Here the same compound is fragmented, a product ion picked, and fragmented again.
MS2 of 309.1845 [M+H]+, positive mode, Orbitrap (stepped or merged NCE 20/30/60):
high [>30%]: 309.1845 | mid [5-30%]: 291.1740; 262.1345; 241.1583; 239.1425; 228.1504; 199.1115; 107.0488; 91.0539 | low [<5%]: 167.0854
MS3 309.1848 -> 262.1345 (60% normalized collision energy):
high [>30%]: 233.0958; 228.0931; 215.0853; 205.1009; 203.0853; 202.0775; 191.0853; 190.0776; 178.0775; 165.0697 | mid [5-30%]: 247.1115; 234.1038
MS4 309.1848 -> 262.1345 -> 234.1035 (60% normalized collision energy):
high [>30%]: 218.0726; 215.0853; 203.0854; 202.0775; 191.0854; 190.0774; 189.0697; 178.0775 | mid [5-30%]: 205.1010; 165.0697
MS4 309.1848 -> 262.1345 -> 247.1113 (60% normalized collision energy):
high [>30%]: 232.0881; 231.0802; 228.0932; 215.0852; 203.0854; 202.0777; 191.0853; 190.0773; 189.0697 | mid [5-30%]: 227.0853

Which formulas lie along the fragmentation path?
C21H25O2+ -(C2H7O)-> C19H18O+ -(C2H4)-> C17H14O+
C21H25O2+ -(C2H7O)-> C19H18O+ -(CH3)-> C18H15O+
1. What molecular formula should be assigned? C21H24O2
2. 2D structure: C#CC1(O)CCC2C3CCC4=CC(=O)CCC4=C3C=CC21CC
3. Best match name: Gestrinone
